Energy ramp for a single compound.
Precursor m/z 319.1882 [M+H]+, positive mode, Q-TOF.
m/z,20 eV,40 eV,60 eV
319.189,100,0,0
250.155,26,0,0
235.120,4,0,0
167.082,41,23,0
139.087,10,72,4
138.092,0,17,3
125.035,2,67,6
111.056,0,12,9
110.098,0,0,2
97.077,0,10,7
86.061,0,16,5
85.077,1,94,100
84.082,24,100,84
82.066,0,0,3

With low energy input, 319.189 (C15H23N6O2+) is the prominent product ion; with high energy input, 85.077 (C4H9N2+) is.
{"fragments": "250.155 C13H20N3O2+; 167.082 C8H11N2O2+; 139.087 C7H11N2O+; 138.092 C8H12NO+; 125.035 C5H5N2O2+; 111.056 C5H7N2O+; 86.061 C4H8NO+; 85.077 C4H9N2+", "formula": "C15H22N6O2", "smiles": "C1C(n2cncn2)CCCN1C(=O)CCc1nc(CCC)no1"}
